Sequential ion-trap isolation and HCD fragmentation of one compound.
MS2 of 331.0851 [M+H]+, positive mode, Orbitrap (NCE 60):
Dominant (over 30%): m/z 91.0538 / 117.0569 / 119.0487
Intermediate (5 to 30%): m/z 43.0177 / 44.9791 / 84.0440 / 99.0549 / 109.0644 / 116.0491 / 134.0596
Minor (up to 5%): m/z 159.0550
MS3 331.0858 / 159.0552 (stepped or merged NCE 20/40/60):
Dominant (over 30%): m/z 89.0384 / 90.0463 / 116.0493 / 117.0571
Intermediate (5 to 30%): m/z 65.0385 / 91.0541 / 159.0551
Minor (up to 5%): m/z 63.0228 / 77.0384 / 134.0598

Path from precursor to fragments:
C15H15N4O3S+, minus C6H8N2O2S gives C9H7N2O+
FORMULA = C15H14N4O3S
SMILES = Cc1cc(NC(=O)CSc2nnc(-c3ccccc3C)o2)no1
